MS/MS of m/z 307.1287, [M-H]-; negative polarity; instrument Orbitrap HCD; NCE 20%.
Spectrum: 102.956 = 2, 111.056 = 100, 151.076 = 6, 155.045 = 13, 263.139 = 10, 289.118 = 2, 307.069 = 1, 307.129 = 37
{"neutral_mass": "308.1372", "formula": "C15H20N2O5", "rdbe": "7", "groups": "carboxylic acid, lactam, methoxy, tertiary amine, benzene ring, piperazine", "smiles": "COc1cc(CN2CCNC(=O)C2CC(=O)O)cc(OC)c1"}
